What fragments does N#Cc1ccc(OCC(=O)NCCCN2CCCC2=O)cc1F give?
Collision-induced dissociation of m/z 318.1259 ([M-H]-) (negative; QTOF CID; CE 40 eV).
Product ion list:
# Intense (30-100%)
136.020 [C7H3FNO-]
# Moderate (5-30%)
84.046 [C4H6NO-]	135.036
# Faint (0-5%)
116.014 [C7H2NO-]	260.120 [C14H15FN3O-]
Collision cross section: 174.7
